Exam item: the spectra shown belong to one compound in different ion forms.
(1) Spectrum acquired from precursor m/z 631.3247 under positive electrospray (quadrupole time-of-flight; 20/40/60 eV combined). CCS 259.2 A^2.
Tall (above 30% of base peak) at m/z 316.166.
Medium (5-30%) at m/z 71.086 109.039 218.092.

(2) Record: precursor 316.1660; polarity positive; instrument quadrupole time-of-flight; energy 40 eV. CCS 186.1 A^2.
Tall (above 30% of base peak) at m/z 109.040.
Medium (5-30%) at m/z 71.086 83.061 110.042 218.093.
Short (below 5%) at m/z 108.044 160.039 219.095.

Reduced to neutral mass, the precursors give 315.1587 from 631.3247 as [2M+H]+, 315.1587 from 316.1660 as [M+H]+.
{"formula": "C17H21N3O3", "fragments": "from the [M+H]+ precursor, 218.093 C11H12N3O2+; 109.040 C5H5N2O+; 83.061 C4H7N2+; 71.086 C5H11+", "smiles": "CCC(CC)C(=O)Oc1ccc(NC(=O)c2cnn(C)c2)cc1"}
